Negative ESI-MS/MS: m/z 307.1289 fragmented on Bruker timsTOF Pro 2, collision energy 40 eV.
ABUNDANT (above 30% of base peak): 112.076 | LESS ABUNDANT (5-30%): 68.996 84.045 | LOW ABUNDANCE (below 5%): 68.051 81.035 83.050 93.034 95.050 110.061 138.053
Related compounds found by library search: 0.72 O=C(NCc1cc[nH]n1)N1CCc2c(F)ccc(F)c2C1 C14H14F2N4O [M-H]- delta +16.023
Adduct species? [M-H]-
Neutral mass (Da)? 308.1348
Formula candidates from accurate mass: C10H20F4N2O4 (+0.8 ppm), C11H16F4N6 (-3.5 ppm), C13H19F3N2O3 (+4.5 ppm), C16H16N6O (-7.7 ppm); 36 CHNOPSFCl formulas within 10 ppm
Which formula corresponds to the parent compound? C13H19F3N2O3
Proposed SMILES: O=C(NC1C2COCC21)N1CCCC(O)(C(F)(F)F)CC1
What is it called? 4-hydroxy-N-[(1R,5S,6R)-3-oxabicyclo[3.1.0]hexan-6-yl]-4-(trifluoromethyl)azepane-1-carboxamide
